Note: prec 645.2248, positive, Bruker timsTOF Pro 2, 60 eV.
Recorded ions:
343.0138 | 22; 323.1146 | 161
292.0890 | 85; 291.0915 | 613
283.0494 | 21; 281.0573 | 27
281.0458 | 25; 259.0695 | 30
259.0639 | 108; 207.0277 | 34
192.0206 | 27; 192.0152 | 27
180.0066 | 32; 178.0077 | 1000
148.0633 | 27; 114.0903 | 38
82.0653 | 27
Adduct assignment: [2M+H]+
Calc. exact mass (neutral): 322.1100
Determine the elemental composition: C14H18N4O3S
Formula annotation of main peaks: 178.0077 C7H4N3OS+, 114.0903 C6H12NO+
What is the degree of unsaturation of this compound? 8
Proposed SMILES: c1cnc(-c2nc(C(=O)N3CC(OC)CC3COC)cs2)[nH]1
